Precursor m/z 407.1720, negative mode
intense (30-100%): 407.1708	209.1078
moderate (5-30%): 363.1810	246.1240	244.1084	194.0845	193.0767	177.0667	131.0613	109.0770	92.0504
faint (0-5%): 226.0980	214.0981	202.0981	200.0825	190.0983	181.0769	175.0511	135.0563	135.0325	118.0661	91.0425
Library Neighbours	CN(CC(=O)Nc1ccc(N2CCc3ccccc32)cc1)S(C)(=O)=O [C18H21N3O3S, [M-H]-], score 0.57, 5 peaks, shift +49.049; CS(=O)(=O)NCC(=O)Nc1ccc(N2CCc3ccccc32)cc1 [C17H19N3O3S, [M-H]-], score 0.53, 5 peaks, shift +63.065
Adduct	[M-H]-
Neutral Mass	408.1798
Formula	C22H24N4O4
Class	Pyridopyrimidines
Smiles	Cc1cc(C(C)Nc2ccccc2C(=O)O)c2nc(N3CCOCC3)cc(=O)n2c1
Instrument	Orbitrap ID-X, MSn scans merged into one pseudo-MS2
Collision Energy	merged NCE 20/30/40/45/60
